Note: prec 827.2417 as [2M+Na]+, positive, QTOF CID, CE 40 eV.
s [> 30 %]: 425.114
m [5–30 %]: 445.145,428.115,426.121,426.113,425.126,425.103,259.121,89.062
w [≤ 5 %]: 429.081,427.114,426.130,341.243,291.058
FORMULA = C20H22N2O5S
SMILES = CCOC(=O)c1ccc(NC(=O)c2cccc(S(=O)(=O)N3CCCC3)c2)cc1
NAME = ethyl 4-[3-(pyrrolidine-1-sulfonyl)benzamido]benzoate
